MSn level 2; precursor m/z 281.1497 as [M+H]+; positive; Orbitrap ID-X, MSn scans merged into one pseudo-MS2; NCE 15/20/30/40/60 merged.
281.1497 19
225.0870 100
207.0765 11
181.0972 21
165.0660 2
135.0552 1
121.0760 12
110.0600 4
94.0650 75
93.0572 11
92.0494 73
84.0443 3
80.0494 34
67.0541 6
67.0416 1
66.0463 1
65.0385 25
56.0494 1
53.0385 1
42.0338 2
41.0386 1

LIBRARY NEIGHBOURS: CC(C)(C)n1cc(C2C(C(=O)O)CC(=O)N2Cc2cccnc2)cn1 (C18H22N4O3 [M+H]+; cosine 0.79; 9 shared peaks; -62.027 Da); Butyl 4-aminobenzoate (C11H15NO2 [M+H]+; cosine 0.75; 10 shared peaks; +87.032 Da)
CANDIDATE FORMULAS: C14H20N2O4 (+0.4 ppm), C9H21ClN6O2 (+3.5 ppm), C11H21FN2O5 (-3.7 ppm), C15H16N6 (-4.4 ppm); 8 CHNOPSFCl formulas within 5 ppm
FORMULA: C14H20N2O4
FRAGMENTS: 225.0870 C10H13N2O4+; 207.0765 C10H11N2O3+; 181.0972 C9H13N2O2+; 121.0760 C7H9N2+; 94.0650 C6H8N+; 93.0572 C6H7N+; 92.0494 C6H6N+; 80.0494 C5H6N+
SMILES: CC(C)(C)OC(=O)N(CCC(=O)O)Cc1cccnc1
